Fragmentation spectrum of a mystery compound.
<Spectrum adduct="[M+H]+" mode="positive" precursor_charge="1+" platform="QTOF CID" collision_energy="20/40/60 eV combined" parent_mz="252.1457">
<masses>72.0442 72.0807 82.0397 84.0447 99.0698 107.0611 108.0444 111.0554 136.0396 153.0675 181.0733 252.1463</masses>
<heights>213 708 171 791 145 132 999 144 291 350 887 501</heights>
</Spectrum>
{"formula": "C11H17N5O2", "smiles": "C1(=O)CC(C(=O)NCc2c[nH]nn2)CN1C(C)C"}
